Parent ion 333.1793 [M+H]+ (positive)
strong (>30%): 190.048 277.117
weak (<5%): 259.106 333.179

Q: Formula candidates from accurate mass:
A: C9H23F3N8S (+0.5 ppm), C16H23F3N2O2 (+2.6 ppm), C22H21FN2 (+9.5 ppm), C16H29O5P (-9.7 ppm); 37 CHNOPSFCl formulas within 10 ppm
Q: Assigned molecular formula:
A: C16H23F3N2O2
Q: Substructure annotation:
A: secondary amine, pyridine, trifluoromethyl
Q: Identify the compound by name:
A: 2,2,5,5-tetramethyl-N-{[6-(2,2,2-trifluoroethoxy)pyridin-3-yl]methyl}oxolan-3-amine
Q: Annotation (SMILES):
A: CC1(C)CC(NCc2ccc(OCC(F)(F)F)nc2)C(C)(C)O1
Q: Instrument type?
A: Bruker timsTOF Pro 2
Q: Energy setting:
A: 20 eV
Q: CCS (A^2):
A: 181.8
